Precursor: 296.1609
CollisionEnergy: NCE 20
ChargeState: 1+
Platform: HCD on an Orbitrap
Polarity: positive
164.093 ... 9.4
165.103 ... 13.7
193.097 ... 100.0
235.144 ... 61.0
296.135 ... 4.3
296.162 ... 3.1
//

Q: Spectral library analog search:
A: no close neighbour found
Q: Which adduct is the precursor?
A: [M+H]+
Q: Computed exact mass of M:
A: 295.1532
Q: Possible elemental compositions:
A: C14H27ClFNS (-0.2 ppm), C14H21N3O4 (+1.4 ppm), C11H22FN3O5 (-2.5 ppm), C15H17N7 (-3.1 ppm); 11 CHNOPSFCl formulas within 5 ppm
Q: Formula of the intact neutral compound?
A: C14H21N3O4
Q: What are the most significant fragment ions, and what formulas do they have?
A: 235.144 C13H19N2O2+, 193.097 C10H13N2O2+, 165.103 C9H13N2O+
Q: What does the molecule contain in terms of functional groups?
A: lactam; carbamate; piperazine; pyrrolidine
Q: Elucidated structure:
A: CC(CC12CCCN1C(=O)C1CCCN1C2=O)OC(N)=O
